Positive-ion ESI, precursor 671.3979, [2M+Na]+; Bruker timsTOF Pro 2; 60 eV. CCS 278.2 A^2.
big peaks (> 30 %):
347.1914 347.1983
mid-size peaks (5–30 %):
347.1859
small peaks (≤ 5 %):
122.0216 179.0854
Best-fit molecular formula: C17H28N2O4. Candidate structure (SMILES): CC(C)(C)OCc1cc(C(=O)NCC2(O)CCCC2(C)C)no1.
